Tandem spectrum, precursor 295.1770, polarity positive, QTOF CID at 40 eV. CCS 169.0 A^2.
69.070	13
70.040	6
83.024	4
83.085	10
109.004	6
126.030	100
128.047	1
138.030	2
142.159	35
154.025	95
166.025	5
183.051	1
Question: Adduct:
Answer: [M+H]+
Question: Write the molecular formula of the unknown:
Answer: C14H22N4O3
Question: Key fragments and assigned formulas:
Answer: 154.025 C5H4N3O3+, 142.159 C9H20N+, 126.030 C4H4N3O2+, 83.085 C6H11+, 69.070 C5H9+
Question: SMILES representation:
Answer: CC(C)CC1CCCCN1C(=O)c1[nH]c(=O)[nH]c(=O)c1N
Question: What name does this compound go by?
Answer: 5-amino-6-[2-(2-methylpropyl)piperidine-1-carbonyl]-1,2,3,4-tetrahydropyrimidine-2,4-dione
